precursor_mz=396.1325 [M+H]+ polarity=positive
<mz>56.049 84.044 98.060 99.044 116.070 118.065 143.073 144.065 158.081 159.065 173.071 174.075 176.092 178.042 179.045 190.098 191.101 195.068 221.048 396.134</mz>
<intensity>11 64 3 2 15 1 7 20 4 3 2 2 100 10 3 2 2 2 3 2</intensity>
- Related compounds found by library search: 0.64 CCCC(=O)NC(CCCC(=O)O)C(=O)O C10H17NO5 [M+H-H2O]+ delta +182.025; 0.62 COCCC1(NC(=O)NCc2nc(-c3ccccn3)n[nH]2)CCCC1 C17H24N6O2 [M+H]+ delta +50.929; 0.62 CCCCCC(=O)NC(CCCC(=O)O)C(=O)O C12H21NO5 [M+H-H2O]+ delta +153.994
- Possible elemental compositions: C18H22ClN3O5 (+1.1 ppm), C12H14F5N9O (+2.7 ppm), C11H24F2N3O8P (-4.3 ppm); 72 CHNOPSFCl formulas within 5 ppm
- State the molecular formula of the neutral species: C18H22ClN3O5
- Fragment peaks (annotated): 176.092 C7H14NO4+; 144.065 C6H10NO3+; 84.044 C4H6NO+
- Putative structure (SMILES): c1cc2[nH]cc(CCNC(=O)NC(CCC(=O)OC)C(=O)OC)c2cc1Cl
- Instrument: Orbitrap ID-X
- CE: stepped or merged NCE 15/20/60
